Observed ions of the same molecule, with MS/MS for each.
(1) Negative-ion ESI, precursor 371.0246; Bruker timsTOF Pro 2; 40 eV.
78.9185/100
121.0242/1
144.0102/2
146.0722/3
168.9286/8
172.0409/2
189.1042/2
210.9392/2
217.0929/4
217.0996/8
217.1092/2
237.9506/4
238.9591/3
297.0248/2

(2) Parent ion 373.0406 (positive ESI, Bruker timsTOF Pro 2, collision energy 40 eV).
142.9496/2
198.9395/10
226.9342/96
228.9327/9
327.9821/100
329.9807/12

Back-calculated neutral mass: 372.0319 from 371.0246 as [M-H]-, 372.0333 from 373.0406 as [M+H]+.
Give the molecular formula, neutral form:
C14H17BrN2O5
Assign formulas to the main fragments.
from the [M+H]+ precursor, 327.9821 C12H11BrNO5+; 226.9342 C8H4BrO3+; 198.9395 C7H4BrO2+
Structure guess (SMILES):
CN(C)CCN(CC(=O)O)C(=O)c1cc(Br)c2c(c1)OCO2
